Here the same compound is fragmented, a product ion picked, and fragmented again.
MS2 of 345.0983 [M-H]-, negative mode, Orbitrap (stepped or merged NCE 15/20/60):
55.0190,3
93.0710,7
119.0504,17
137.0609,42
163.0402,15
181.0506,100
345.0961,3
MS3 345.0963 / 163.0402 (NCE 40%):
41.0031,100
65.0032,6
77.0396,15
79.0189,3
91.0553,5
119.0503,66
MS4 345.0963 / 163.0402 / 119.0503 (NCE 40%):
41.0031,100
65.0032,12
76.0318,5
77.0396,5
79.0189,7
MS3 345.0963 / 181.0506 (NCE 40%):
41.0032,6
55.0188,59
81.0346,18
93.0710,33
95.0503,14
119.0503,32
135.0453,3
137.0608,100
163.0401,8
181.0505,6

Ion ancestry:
C18H17O7-, minus C9H10O4 gives C9H7O3-, minus CO2 gives C8H7O-
C18H17O7-, minus C9H8O3 gives C9H9O4-
formula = C18H18O7
class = Phenylpropanoids and polyketides / Depsides and depsidones
name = 4-(2,4-dihydroxy-3,5-dimethylbenzoyl)oxy-2-hydroxy-3,5-dimethylbenzoic acid
smiles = Cc1cc(C(=O)Oc2c(C)cc(C(=O)O)c(O)c2C)c(O)c(C)c1O
